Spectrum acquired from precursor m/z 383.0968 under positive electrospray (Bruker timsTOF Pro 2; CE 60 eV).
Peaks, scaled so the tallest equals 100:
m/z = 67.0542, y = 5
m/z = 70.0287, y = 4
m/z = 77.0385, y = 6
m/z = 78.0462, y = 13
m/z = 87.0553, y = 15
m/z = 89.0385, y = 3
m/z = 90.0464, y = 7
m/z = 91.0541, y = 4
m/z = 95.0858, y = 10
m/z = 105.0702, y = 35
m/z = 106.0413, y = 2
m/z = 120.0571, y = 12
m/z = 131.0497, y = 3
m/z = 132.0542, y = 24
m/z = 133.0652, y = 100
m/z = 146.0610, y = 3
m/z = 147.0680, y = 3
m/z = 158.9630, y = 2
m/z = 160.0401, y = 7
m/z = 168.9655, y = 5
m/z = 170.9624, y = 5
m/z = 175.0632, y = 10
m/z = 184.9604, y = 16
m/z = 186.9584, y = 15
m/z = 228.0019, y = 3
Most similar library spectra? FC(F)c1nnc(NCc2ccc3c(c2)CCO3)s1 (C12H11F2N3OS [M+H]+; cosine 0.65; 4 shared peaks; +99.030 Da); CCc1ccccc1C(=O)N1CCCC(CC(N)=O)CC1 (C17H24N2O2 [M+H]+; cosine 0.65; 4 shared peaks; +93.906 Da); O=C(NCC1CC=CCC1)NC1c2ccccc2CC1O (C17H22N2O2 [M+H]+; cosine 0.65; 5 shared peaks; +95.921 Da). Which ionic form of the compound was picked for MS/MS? [M+H]+. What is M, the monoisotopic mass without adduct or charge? 382.0892. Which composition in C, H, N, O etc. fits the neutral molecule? C17H23BrN2O3. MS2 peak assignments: 184.9604 C7H6BrO+, 133.0652 C9H9O+, 105.0702 C8H9+. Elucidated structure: O=C(NC1CCCC1CCO)N1CCOc2cc(Br)ccc2C1.
